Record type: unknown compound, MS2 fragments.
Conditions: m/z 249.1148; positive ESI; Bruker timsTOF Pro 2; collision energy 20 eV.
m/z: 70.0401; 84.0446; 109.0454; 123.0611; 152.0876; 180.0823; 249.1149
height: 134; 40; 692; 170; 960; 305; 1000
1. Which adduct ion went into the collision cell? [M+H]+
2. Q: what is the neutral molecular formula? C12H13FN4O
3. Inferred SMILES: CC(C(=O)NCc1ccccc1F)n1cncn1
